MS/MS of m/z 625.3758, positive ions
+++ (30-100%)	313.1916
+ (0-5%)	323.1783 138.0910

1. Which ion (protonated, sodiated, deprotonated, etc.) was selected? [2M+H]+
2. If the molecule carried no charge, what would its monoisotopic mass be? 312.1838
3. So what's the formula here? C19H24N2O2
4. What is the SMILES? C1C(=O)N(C2CC2)CC1CNC(=O)CC=Cc1ccc(C)cc1
5. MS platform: Bruker timsTOF Pro 2
6. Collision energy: 20 eV
7. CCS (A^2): 250.3
